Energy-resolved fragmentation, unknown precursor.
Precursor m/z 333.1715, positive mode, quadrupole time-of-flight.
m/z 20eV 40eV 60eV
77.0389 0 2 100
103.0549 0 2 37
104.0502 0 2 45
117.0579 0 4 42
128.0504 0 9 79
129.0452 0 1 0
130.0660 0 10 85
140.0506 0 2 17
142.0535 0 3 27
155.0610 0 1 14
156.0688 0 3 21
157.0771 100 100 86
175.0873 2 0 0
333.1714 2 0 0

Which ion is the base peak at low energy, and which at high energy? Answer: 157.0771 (C10H9N2+) and 77.0389 (C6H5+), respectively.
{"adduct": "[M+H]+", "fragments": "157.0771 C10H9N2+, 156.0688 C10H8N2+, 155.0610 C10H7N2+, 142.0535 C9H6N2+, 140.0506 C10H6N+, 130.0660 C9H8N+, 128.0504 C9H6N+, 117.0579 C8H7N+", "formula": "C20H20N4O", "smiles": "NC(=O)C1Cc2ccccc2CN1Cc1cnn(-c2ccccc2)c1"}
